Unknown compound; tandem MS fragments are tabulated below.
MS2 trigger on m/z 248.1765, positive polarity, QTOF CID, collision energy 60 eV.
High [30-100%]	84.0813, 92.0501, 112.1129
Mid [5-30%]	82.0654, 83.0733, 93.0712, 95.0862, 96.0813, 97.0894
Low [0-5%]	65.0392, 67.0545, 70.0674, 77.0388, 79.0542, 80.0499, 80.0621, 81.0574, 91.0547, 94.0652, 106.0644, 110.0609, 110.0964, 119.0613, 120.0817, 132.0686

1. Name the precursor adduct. [M+H]+
2. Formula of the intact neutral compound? C14H21N3O
3. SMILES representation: Cc1cccc(C(=O)N2CCCCC2C(C)N)n1
